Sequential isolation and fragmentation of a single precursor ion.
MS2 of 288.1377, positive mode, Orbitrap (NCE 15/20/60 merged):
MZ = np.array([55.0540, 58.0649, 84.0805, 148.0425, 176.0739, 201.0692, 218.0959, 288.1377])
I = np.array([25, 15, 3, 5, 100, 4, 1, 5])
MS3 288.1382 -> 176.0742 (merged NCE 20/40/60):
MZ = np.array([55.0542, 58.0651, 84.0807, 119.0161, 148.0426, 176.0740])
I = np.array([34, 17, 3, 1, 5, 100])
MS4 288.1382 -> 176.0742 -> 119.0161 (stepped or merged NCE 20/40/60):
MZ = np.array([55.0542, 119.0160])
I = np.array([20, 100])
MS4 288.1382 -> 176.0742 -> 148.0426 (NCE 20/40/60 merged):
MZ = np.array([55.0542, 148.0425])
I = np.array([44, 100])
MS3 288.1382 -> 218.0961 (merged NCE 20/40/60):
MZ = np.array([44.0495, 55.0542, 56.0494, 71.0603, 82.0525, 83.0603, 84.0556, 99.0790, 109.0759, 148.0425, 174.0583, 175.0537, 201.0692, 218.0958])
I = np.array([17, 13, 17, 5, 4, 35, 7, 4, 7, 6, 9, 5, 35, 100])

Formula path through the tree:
C12H22N3O3S+ -(C5H8N2O)-> C7H14NO2S+ -(C3H7N)-> C4H7O2S+
C12H22N3O3S+ -(C5H8N2O)-> C7H14NO2S+ -(C2H4)-> C5H10NO2S+
C12H22N3O3S+ -(C4H6O)-> C8H16N3O2S+
Which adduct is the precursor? [M+H]+. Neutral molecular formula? C12H21N3O3S. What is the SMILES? CCCc1nc(CN(CC)C2CCS(=O)(=O)C2)no1.
